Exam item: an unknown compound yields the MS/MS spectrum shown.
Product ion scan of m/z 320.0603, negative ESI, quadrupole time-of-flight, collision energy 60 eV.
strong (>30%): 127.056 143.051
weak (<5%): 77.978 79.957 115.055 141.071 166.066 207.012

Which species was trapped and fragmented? [M-H]-. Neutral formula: C15H15NO5S. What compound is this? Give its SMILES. c1ccc2c(S(=O)(=O)N3CCOCC3C(=O)O)cccc2c1. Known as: 4-(naphthalene-1-sulfonyl)morpholine-3-carboxylic acid.
